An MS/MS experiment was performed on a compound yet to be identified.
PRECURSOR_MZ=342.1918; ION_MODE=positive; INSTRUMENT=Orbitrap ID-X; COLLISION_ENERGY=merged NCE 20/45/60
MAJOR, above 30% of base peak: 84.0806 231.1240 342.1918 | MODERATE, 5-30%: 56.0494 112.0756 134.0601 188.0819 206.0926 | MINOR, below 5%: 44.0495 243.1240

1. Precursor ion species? [M+H]+
2. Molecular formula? C18H23N5O2
3. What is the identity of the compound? 3-[3-(4-METHOXYPHENYL)-5H,6H,7H,8H-[1,2,4]TRIAZOLO[4,3-A]PYRAZINE-7-CARBONYL]PIPERIDINE
4. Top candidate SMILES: COc1ccc(-c2nnc3n2CCN(C(=O)C2CCCNC2)C3)cc1
